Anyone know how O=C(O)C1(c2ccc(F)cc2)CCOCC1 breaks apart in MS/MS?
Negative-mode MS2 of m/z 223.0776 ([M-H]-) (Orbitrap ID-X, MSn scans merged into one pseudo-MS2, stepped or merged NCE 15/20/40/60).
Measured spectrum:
+++ 30-100%: 163.0559 [C10H8FO-],177.0713 [C11H10FO-]. ++ 5-30%: 41.0030 [C2HO-],43.0187 [C2H3O-],133.0456 [C9H6F-],135.0613 [C9H8F-],179.0870 [C11H12FO-],223.0767 [C12H12FO3-].
